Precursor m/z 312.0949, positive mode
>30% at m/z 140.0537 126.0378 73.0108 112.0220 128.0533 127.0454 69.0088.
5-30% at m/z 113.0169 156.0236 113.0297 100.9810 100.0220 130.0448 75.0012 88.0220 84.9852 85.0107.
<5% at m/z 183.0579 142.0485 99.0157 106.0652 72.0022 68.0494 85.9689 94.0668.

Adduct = [M+H]+
Neutral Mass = 311.0875
Formula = C12H17N5OS2
Fragments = 140.0537 C7H10NS+, 126.0378 C6H8NS+, 112.0220 C5H6NS+
Smiles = CCc1nnc(NC(=O)NCC(C)c2ncc(C)s2)s1
Instrument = Bruker timsTOF Pro 2
Collision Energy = 60 eV
Ccs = 171.5
